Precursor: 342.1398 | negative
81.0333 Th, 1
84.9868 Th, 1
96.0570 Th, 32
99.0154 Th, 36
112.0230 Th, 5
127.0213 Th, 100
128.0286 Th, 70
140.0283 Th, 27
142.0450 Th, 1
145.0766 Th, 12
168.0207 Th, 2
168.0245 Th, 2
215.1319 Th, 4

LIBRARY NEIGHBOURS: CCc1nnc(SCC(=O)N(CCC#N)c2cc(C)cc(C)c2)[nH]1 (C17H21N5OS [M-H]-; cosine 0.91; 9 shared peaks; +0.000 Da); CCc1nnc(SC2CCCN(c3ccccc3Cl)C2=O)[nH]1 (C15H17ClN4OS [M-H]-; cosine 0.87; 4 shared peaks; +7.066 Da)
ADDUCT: [M-H]-
NEUTRAL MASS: 343.1467
CANDIDATE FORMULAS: C9H23ClFN9S (+0.3 ppm), C17H21N5OS (+1.2 ppm), C14H19F6N3 (-3.6 ppm), C22H18FN3 (-4.1 ppm), C10H22FN5O7 (-9.5 ppm); 49 CHNOPSFCl formulas within 10 ppm
FORMULA: C17H21N5OS
SMILES: c1(SCC(=O)N(CCC#N)c2ccc(C)c(C)c2)nnc(CC)[nH]1
NAME: N-(2-cyanoethyl)-N-(3,4-dimethylphenyl)-2-[(5-ethyl-4H-1,2,4-triazol-3-yl)sulfanyl]acetamide
INSTRUMENT: Bruker timsTOF Pro 2
COLLISION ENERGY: 60 eV
CCS: 181.1
